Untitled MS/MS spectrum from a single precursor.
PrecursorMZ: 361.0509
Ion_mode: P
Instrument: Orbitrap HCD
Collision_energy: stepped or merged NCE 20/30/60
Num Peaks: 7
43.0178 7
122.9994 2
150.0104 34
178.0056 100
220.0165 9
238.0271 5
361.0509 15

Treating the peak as [M+H]+ leaves a neutral of 361.0509 - 1.0073 = 360.0436 Da.
At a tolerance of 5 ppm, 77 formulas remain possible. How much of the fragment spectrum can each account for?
C13H11ClF2N4O4 -0.2 ppm, 100%
C18H14Cl2N2O2 +1.1 ppm, 100%
C11H7F3N6O5 +1.7 ppm, 100%
Candidates C18H14Cl2N2O2 and C11H7F3N6O5 share identical fragment coverage; final call C18H14Cl2N2O2 (+1.1 ppm, RDBE 12).
Assign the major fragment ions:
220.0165 C11H7ClNO2+, loss of C7H8ClN
178.0056 C9H5ClNO+, loss of C9H10ClNO
150.0104 C8H5ClN+, loss of C10H10ClNO2
43.0178 C2H3O+, loss of C16H12Cl2N2O
Parts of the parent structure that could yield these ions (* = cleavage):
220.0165 *C(=O)c1c(-c2ccccc2Cl)noc1C
178.0056 *c1onc(-c2ccccc2Cl)c1*
Our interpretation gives TGR5 Receptor Agonist (C18H14Cl2N2O2): o1nc(-c2ccccc2Cl)c(C(=O)N(C)c2ccc(Cl)cc2)c1C
Any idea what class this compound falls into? Anilides
